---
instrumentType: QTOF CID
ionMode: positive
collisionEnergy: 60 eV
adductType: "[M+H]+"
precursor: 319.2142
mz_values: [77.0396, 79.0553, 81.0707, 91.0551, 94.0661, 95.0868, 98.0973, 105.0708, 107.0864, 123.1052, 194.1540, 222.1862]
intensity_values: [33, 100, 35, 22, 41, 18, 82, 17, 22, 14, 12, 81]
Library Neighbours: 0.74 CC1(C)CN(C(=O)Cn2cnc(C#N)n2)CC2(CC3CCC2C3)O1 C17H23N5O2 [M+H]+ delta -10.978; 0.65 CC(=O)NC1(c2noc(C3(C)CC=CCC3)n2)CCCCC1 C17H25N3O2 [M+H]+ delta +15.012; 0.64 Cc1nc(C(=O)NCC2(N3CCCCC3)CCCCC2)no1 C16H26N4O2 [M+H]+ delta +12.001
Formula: C17H26N4O2
Precursor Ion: C17H27N4O2+
Fragments: 222.1862 C14H24NO+; 107.0864 C8H11+; 98.0973 C6H12N+; 94.0661 C6H8N+; 91.0551 C7H7+; 81.0707 C6H9+; 79.0553 C6H7+; 77.0396 C6H5+
Groups: amide, morpholine
Smiles: CC(C(=O)N1CC(C)(C)OC2(CC3CCC2C3)C1)n1cncn1
